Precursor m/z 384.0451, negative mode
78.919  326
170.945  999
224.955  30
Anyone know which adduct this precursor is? [M-H]-. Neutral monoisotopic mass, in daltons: 385.0525. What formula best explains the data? C16H20BrNO5. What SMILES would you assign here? CC(Oc1ccccc1Br)C(=O)N(CC(=O)O)C1CCOCC1. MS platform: Bruker timsTOF Pro 2. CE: 40 eV. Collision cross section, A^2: 183.6.
